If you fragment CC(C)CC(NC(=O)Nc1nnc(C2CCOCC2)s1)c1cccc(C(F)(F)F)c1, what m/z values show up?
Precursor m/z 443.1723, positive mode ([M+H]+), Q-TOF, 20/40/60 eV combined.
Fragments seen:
443.1732 0.38 = C20H26F3N4O2S+; 229.0765 0.21; 212.0499 0.04; 186.0704 1.00; 173.0583 0.12 = C9H8F3+; 168.0601 0.08; 159.0428 0.04 = C8H6F3+; 156.0601 0.02; 153.0496 0.04; 133.0458 0.02; 75.0027 0.03
